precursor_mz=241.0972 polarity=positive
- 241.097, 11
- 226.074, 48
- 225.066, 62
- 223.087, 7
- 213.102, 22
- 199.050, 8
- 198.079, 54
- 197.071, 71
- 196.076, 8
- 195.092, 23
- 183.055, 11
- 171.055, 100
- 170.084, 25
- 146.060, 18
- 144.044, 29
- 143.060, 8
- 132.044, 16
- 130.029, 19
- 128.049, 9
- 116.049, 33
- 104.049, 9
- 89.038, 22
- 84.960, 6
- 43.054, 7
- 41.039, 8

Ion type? [M+H]+. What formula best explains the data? C14H12N2O2. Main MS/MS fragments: 226.074 C13H10N2O2+, 225.066 C13H9N2O2+, 198.079 C12H10N2O+, 197.071 C12H9N2O+, 171.055 C10H7N2O+. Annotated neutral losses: CH3 (a methyl radical) to 226.074. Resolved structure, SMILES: CC(C)c1nc2c([nH]1)C(=O)C(=O)c1ccccc1-2. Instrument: Orbitrap ID-X. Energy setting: 60% (normalized).
